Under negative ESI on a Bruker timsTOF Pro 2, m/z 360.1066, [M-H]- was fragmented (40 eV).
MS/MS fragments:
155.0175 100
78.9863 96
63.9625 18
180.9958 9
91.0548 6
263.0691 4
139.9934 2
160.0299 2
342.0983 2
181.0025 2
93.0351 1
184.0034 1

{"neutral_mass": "361.1148", "precursor_ion": "C19H19FNO3S-", "fragments": "180.9958 C8H5O3S-, 155.0175 C7H7O2S-, 91.0548 C7H7-, 78.9863 CH3O2S-, 63.9625 O2S-", "formula": "C19H20FNO3S", "rdbe": "10", "groups": "amide; benzene ring; aryl fluoride", "smiles": "CS(=O)(=O)c1ccccc1C(=O)NC1CCC(c2cccc(F)c2)C1", "name": "N-[3-(3-fluorophenyl)cyclopentyl]-2-methanesulfonylbenzamide"}
